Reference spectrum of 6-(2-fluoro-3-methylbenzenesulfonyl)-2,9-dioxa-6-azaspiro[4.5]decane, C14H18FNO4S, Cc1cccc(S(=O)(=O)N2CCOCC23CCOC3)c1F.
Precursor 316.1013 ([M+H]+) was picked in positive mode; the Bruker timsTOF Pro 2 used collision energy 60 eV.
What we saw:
**INTENSE, > 30 %** 109.045	83.029
**MODERATE, 5–30 %** 83.049	125.040	89.038
**FAINT, ≤ 5 %** 77.038
